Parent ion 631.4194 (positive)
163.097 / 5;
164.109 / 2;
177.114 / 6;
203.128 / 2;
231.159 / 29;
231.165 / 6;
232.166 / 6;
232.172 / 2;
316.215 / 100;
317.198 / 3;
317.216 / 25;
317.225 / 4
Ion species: [2M+H]+
What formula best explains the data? C17H25N5O
What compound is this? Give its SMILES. O=C1CCCN1C1CCCN(c2cc(NC3CC3)ncn2)CC1
Instrument: Bruker timsTOF Pro 2
Which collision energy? 60 eV
Collision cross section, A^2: 247.3
